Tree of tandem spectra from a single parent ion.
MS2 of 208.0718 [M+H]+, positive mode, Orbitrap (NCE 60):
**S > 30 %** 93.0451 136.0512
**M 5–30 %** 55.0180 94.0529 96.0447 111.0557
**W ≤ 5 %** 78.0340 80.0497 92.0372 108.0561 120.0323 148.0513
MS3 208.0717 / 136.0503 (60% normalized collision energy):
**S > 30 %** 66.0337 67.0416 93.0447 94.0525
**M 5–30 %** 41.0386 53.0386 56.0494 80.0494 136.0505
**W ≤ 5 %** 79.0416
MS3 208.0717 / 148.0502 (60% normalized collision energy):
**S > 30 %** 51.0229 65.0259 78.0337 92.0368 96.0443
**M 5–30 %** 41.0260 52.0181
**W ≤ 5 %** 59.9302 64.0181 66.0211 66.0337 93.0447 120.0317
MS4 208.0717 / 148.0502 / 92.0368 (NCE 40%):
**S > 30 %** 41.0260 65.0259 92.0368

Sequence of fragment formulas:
C9H10N3O3+, minus C3H4O2 gives C6H6N3O+
C9H10N3O3+, minus C2H4O2 gives C7H6N3O+
Formula: C9H9N3O3
Smiles: O=C(O)CCn1nc2ccccn2c1=O
